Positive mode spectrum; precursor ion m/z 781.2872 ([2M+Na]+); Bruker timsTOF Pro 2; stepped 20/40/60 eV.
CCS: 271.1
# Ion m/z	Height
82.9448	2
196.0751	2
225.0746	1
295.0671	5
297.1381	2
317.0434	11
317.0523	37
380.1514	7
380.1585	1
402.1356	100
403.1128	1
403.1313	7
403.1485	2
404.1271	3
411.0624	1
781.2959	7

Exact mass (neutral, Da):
379.1478
Deduce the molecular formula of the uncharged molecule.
C17H22FN5O2S
What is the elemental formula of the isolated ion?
C34H44F2N10NaO4S2+
Present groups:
sulfonamide; benzene ring; piperidine; aryl fluoride
Annotated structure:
O=S(=O)(NC1CCc2nnc(-c3ccc(F)cc3)n2C1)N1CCCCC1
